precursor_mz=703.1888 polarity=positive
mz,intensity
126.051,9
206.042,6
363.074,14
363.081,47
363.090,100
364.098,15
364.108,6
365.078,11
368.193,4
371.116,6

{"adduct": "[2M+Na]+", "formula": "C14H17FN4O3S", "precursor_ion": "C28H34F2N8NaO6S2+", "instrument": "Bruker timsTOF Pro 2", "collision_energy": "20/40/60 eV combined", "ccs": "249.0"}
